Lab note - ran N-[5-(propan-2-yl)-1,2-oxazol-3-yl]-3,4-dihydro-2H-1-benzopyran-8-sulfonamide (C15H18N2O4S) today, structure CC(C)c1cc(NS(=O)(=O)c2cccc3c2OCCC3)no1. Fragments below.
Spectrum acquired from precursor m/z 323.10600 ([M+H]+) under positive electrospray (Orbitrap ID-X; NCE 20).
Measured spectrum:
m/z          I
215.03723    999
197.02652    867
323.10577    236
149.05960    126
105.03349    88
105.06974    75
133.06471    47
161.07089    44
